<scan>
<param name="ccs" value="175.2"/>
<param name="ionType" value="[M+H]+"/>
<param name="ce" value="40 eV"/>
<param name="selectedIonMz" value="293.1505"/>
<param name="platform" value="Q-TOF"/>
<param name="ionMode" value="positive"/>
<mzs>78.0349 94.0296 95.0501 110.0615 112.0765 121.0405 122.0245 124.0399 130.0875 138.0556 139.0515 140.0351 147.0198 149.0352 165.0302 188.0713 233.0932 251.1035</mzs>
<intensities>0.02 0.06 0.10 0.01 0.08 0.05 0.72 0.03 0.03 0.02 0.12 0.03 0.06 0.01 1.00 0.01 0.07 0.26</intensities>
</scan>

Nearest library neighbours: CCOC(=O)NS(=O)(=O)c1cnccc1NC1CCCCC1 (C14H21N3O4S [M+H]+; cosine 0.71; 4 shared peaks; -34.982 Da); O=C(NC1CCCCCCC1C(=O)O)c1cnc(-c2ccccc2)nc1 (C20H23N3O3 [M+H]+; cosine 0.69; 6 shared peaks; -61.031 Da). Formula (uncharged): C15H20N2O4. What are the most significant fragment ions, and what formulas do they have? 251.1035 C12H15N2O4+; 139.0515 C6H7N2O2+; 122.0245 C6H4NO2+; 112.0765 C6H10NO+; 95.0501 C6H7O+. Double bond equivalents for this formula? 7. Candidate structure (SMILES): C(C)(C)Oc1ccc(C(=O)NC2CCCC2C(=O)O)cn1.
